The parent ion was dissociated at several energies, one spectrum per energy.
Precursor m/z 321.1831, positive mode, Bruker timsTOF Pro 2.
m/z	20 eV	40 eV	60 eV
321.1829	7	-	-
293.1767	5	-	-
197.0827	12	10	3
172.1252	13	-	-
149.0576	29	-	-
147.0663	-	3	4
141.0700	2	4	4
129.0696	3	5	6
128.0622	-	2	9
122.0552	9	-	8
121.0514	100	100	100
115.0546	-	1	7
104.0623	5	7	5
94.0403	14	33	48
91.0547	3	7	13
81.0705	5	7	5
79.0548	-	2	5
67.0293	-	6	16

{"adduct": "[M+H]+", "formula": "C18H20N6", "smiles": "c1ccc(C2N(c3nccn4nnnc34)CC23CCCCC3)cc1", "name": "1-phenyl-2-{[1,2,3,4]tetrazolo[1,5-a]pyrazin-8-yl}-2-azaspiro[3.5]nonane"}
